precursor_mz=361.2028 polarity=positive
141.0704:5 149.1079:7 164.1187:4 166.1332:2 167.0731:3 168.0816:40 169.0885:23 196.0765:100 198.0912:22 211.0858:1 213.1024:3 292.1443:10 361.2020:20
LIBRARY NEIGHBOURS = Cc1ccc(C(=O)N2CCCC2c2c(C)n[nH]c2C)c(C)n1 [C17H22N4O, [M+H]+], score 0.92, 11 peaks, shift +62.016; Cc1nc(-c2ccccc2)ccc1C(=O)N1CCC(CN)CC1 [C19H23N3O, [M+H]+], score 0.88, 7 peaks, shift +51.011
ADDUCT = [M+H]+
FORMULA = C22H24N4O
FRAGMENTS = 198.0912 C13H12NO+; 196.0765 C13H10NO+; 169.0885 C12H11N+; 168.0816 C12H10N+; 164.1187 C9H14N3+; 149.1079 C9H13N2+
GROUPS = amide, benzene ring, pyridine, pyrrolidine, pyrazole
SMILES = Cc1nc(-c2ccccc2)ccc1C(=O)N1CCCC1c1c(C)n[nH]c1C
INSTRUMENT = Bruker timsTOF Pro 2
COLLISION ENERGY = 40 eV
CCS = 185.9
